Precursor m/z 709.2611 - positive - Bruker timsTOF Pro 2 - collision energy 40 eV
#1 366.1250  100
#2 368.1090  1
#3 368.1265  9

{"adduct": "[2M+Na]+", "formula": "C18H21N3O2S", "rdbe": "10"}
